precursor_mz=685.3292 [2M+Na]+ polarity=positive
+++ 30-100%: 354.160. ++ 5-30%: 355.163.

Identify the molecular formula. C18H22FN3O2. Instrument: Bruker timsTOF Pro 2. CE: 20 eV. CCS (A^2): 252.8.
